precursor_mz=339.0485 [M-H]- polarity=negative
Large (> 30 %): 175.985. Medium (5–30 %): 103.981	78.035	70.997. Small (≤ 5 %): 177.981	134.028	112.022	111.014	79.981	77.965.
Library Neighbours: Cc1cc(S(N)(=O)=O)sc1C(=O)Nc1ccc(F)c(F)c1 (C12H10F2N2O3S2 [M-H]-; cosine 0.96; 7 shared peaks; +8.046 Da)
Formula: C14H16N2O4S2
Groups: amide; sulfonamide; benzene ring; thiophene
Smiles: c1c(S(N)(=O)=O)sc(C(=O)Nc2ccccc2OCC)c1C
Instrument: Bruker timsTOF Pro 2
Collision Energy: 40 eV
Ccs: 182.0
